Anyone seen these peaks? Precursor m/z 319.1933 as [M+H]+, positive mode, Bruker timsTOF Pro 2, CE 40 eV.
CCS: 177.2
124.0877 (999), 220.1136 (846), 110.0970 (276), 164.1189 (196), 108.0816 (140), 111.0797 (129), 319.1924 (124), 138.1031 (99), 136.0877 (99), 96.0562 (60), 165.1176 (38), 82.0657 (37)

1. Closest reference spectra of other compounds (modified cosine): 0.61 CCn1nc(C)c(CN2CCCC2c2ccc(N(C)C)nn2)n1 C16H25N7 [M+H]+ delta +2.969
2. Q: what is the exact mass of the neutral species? 318.1856
3. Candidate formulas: C17H23FN4O (+1.4 ppm), C14H24F2N4O2 (-2.2 ppm), C14H27FN4OS (-9.2 ppm), C17H28F2OS (+9.8 ppm); 19 CHNOPSFCl formulas within 10 ppm
4. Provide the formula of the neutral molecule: C17H23FN4O
5. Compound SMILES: CCn1cnnc1C1CCN(CCOc2ccc(F)cc2)CC1
